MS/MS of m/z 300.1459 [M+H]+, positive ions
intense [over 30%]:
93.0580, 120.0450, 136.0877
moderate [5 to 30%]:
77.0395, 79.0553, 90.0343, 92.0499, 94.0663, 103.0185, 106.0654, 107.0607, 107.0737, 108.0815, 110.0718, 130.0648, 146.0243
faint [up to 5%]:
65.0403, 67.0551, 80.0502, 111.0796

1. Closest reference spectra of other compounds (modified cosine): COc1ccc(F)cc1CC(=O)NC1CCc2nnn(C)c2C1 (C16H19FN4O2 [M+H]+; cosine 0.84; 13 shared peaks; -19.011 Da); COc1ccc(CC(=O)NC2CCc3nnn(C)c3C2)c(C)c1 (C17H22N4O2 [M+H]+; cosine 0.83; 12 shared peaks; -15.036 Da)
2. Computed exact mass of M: 299.1382
3. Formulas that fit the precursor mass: C15H17N5O2 (+1.3 ppm), C13H22N3O3P (-4.2 ppm), C9H22ClN5O4 (+8.7 ppm); 25 CHNOPSFCl formulas within 10 ppm
4. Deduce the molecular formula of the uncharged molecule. C15H17N5O2
5. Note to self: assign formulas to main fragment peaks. 136.0877 C7H10N3+; 120.0450 C7H6NO+; 93.0580 C6H7N+; 92.0499 C6H6N+; 77.0395 C6H5+
6. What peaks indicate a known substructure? 77.0395 = phenyl
7. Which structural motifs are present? amide; benzene ring
8. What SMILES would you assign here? Cn1nnc2c1CC(C(=O)Nc1ccc(C(N)=O)cc1)CC2
9. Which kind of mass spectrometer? Bruker timsTOF Pro 2
10. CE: 60 eV
11. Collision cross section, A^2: 178.6
